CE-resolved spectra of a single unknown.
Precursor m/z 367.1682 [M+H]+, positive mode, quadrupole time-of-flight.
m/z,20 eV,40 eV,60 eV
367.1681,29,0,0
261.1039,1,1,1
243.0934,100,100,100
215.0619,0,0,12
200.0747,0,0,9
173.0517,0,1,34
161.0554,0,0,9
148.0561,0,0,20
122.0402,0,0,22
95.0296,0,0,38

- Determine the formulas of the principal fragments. 243.0934 C14H12FN2O+; 215.0619 C12H8FN2O+; 173.0517 C10H6FN2+; 95.0296 C6H4F+
- Formula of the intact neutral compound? C19H19FN6O
- Propose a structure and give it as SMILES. O=C(c1nn(-c2cccc(F)c2)c2c1CCCC2)N1CCn2ncnc2C1
